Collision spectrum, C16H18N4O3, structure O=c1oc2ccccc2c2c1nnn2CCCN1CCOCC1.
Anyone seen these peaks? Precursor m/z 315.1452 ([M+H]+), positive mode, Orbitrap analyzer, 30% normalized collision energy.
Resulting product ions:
+++ (over 30%)	228.0764 [C12H10N3O2+]	128.1066 [C7H14NO+]	100.0754 [C5H10NO+]
++ (5 to 30%)	315.1447 [C16H19N4O3+]	174.0547	126.0910 [C7H12NO+]
+ (up to 5%)	114.0910 [C6H12NO+]	86.0598 [C4H8NO+]
